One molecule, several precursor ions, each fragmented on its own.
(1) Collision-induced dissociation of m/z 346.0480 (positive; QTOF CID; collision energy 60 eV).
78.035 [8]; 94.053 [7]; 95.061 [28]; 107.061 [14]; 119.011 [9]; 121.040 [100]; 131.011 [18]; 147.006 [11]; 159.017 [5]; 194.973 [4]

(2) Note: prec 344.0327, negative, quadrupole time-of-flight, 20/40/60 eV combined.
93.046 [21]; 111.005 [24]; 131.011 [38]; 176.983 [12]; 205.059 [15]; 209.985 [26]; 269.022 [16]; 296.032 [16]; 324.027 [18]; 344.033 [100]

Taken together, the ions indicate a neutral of 345.0407 from 346.0480 as [M+H]+; 345.0400 from 344.0327 as [M-H]-.
FORMULA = C13H10F3N3O3S
FRAGMENTS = from the [M+H]+ precursor, 194.973 C6H2F3O2S+, 131.011 C6H2F3+, 121.040 C6H5N2O+
SMILES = O=C(CNS(=O)(=O)c1cc(F)c(F)cc1F)Nc1cccnc1
